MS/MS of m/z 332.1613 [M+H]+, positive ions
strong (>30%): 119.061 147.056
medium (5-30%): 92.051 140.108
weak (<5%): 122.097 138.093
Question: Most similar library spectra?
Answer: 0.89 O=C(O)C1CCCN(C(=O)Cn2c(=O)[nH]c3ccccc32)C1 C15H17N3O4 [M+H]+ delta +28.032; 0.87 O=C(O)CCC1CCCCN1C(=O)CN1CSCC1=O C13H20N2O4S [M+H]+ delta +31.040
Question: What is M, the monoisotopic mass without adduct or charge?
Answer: 331.1532
Question: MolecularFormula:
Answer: C17H21N3O4
Question: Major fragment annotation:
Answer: 147.056 C8H7N2O+, 140.108 C8H14NO+, 119.061 C7H7N2+, 92.051 C6H6N+
Question: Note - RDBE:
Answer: 9
Question: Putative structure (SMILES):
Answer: C(CC1CCCCN1C(=O)Cn1c(=O)[nH]c2ccccc21)C(=O)O
Question: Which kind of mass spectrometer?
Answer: Bruker timsTOF Pro 2
Question: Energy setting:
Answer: 60 eV
Question: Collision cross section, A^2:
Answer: 175.3
